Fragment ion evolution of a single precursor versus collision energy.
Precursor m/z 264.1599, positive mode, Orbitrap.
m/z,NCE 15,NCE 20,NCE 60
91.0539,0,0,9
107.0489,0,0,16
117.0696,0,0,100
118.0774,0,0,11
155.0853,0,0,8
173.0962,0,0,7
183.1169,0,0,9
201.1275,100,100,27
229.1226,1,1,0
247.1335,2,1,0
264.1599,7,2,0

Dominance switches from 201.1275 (C14H17O+) to 117.0696 (C9H9+) across the collision energy range.
ADDUCT: [M+NH4]+
FRAGMENTS: 201.1275 C14H17O+, 118.0774 C9H10+, 117.0696 C9H9+, 107.0489 C7H7O+
FORMULA: C15H18O3
SMILES: CC(C(=O)O)c1ccc(CC2CCCC2=O)cc1
NAME: Loxoprofen
